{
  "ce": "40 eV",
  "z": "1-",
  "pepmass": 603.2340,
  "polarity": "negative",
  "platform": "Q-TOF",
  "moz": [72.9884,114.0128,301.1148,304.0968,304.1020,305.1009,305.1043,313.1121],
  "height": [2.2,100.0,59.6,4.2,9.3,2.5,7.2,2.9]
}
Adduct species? [2M-H]-. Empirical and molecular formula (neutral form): C15H18N4OS. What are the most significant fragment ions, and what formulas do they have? 114.0128 C3H4N3S-. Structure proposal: Cc1nnc(NC(=O)NC(Cc2ccccc2)C2CC2)s1.
